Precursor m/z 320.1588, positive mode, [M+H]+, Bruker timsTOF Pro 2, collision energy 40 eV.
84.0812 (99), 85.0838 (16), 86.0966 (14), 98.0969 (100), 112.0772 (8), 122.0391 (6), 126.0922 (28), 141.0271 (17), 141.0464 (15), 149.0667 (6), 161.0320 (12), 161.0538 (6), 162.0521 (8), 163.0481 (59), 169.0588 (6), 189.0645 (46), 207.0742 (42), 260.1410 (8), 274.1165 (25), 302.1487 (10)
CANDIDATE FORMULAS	C14H20F3N3O2 (+2.4 ppm), C14H23F2N3OS (-4.6 ppm), C9H21ClF3N7 (+5.1 ppm), C20H18FN3 (+9.5 ppm); 31 CHNOPSFCl formulas within 10 ppm
FORMULA	C14H20F3N3O2
RDBE	5
SMILES	O=C(Cn1cc(CCCO)c(C(F)(F)F)n1)N1CCCCC1
